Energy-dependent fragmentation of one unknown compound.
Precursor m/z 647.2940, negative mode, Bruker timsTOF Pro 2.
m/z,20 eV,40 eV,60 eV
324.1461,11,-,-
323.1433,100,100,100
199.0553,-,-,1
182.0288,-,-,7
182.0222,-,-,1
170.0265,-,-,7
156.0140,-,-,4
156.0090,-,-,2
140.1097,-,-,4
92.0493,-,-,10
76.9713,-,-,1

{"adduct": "[2M-H]-", "fragments": "323.1433 C16H23N2O3S-; 92.0493 C6H6N-", "formula": "C16H24N2O3S", "smiles": "CC1CCCC(C(=O)NCCS(=O)(=O)Nc2ccccc2)C1"}
